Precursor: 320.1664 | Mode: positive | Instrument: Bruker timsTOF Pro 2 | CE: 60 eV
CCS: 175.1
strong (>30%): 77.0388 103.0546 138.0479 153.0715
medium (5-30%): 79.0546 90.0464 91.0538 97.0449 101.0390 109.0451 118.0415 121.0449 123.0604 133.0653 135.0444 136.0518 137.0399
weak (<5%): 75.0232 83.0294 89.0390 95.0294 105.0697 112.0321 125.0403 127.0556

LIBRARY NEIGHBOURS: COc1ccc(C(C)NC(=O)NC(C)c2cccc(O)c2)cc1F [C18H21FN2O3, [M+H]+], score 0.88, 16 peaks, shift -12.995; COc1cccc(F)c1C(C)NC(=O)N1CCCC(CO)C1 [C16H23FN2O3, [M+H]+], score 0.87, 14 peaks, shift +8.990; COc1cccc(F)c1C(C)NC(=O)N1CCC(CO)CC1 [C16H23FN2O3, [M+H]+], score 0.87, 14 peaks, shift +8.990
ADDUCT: [M+H]+
FORMULA: C18H22FNO3
DIAGNOSTIC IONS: 109.0451 = fluorobenzyl, 77.0388 = phenyl
SMILES: COc1ccc(C(C)NCc2cccc(OC)c2OC)c(F)c1
NAME: [(2,3-dimethoxyphenyl)methyl][1-(2-fluoro-4-methoxyphenyl)ethyl]amine
